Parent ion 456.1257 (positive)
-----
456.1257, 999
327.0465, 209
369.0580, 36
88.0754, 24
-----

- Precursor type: [M+H]+
- Neutral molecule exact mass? 455.1183
- what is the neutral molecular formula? C22H22ClN5O2S
- Which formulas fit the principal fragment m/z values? 369.0580 C18H14ClN4OS+; 327.0465 C16H12ClN4S+
- Compound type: Organoheterocyclic compounds > Thienodiazepines
- Name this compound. Apafant
- 2D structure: Cc1nnc2n1-c1sc(CCC(=O)N3CCOCC3)cc1C(c1ccccc1Cl)=NC2
- Instrument: Orbitrap ID-X
- Collision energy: NCE 20%
